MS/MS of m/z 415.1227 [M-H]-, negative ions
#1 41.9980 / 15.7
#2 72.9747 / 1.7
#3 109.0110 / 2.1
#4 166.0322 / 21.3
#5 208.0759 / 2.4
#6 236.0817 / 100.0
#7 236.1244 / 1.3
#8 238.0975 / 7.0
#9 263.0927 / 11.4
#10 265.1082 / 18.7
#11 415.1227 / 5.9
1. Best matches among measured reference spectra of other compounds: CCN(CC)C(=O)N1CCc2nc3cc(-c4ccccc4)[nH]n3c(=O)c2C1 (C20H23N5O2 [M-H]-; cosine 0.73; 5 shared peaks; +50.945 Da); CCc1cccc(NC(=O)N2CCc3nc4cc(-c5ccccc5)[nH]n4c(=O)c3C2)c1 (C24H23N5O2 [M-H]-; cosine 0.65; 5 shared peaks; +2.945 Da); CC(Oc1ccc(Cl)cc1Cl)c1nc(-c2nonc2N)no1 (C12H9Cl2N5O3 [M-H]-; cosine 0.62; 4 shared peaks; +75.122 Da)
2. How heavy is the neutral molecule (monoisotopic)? 416.1307
3. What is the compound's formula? C23H20N4O2S
4. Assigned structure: O=C(CSc1ccccc1)N1CCc2nc3cc(-c4ccccc4)[nH]n3c(=O)c2C1
5. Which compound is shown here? 2-phenyl-7-[2-(phenylsulfanyl)acetyl]-5,6,7,8-tetrahydropyrazolo[1,5-a]pyrido[4,3-d]pyrimidin-9(1H)-one
6. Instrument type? Orbitrap ID-X
7. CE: NCE 45
